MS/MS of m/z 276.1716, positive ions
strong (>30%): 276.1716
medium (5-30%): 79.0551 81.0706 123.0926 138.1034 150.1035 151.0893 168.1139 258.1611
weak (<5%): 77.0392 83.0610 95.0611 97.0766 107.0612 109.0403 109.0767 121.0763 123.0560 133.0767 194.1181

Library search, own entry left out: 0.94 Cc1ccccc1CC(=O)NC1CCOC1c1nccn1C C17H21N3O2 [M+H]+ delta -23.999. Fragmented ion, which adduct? [M+H]+. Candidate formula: C15H21N3O2. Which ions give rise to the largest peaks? 168.1139 C8H14N3O+, 151.0893 C8H11N2O+, 150.1035 C8H12N3+. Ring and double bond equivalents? 7. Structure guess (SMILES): n1ccn(C)c1C1OCCC1NC(=O)C1CC1C1CC1. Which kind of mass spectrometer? Bruker timsTOF Pro 2. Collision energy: 20/40/60 eV combined. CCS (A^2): 168.1.
